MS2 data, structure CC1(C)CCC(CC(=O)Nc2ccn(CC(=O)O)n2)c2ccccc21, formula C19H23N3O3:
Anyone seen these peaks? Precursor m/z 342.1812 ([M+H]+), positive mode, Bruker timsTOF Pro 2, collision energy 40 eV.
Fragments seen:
<peak_mz>117.070 159.117 96.056 142.062 166.062 131.086 122.035 91.055 115.055 138.067 324.170 105.070 168.041 184.072</peak_mz>
<y>100 79 14 12 9 8 5 5 5 3 3 3 2 2</y>
Ion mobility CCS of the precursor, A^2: 180.6
